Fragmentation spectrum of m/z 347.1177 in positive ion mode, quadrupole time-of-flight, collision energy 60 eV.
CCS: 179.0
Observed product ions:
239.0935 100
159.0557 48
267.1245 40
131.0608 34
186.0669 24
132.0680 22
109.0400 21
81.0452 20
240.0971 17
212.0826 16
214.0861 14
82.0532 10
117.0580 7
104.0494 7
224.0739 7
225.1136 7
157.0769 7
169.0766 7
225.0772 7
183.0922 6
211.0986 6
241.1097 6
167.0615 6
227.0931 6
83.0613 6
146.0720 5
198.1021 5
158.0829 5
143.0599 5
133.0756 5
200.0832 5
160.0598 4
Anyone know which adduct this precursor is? [M+H]+. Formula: C16H18N4O3S. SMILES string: Cc1ccc2c(c1)c1nc(C3CC3)nn1c(=O)n2CCS(C)(=O)=O.
